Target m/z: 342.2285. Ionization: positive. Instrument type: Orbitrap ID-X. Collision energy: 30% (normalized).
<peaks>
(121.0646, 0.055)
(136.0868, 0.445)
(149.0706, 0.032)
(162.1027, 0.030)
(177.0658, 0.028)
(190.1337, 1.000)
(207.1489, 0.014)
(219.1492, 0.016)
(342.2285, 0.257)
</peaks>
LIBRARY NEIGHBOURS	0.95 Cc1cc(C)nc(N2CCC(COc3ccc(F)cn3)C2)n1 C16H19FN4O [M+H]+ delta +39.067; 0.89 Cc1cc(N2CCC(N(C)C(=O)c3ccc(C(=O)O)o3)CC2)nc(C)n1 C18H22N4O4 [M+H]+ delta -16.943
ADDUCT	[M+H]+
FORMULA	C19H27N5O
SMILES	CCc1cnc(N2CCC(COc3ccc(C(C)(C)C)nn3)C2)nc1
